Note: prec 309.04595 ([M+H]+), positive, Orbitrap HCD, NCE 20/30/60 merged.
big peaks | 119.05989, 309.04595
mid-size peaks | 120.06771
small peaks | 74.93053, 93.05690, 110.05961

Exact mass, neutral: 308.0386
Assigned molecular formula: C14H13ClN2O2S
What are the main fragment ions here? 120.06771 C7H8N2+; 119.05989 C7H7N2+
What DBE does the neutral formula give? 9
Molecular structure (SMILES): Cc1ccc(Cl)cc1S(=O)(=O)N1Cc2cccnc2C1
